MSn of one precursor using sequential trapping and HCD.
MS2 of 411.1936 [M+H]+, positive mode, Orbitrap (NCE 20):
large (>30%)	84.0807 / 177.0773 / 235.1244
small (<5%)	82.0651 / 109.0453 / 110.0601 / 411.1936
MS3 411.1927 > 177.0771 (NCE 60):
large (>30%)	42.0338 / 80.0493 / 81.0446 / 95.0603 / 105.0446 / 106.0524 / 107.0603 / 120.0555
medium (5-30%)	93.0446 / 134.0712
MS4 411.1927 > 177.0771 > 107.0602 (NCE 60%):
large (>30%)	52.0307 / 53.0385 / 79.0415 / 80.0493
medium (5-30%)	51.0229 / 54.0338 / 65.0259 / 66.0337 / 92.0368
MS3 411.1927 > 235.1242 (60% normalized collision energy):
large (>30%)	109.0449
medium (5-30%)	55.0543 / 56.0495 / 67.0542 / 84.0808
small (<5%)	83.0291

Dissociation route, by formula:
C21H24FN6O2+ -(C13H15FN2O)-> C8H9N4O+ -(C2H2N2O)-> C6H7N2+
C21H24FN6O2+ -(C8H8N4O)-> C13H16FN2O+
Predicted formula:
C21H23FN6O2
Structure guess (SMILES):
Cn1cc(-c2cnc(OC3CCN(C(=O)NCc4ccc(F)cc4)CC3)nc2)cn1
What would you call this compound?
N-[(4-fluorophenyl)methyl]-4-{[5-(1-methyl-1H-pyrazol-4-yl)pyrimidin-2-yl]oxy}piperidine-1-carboxamide
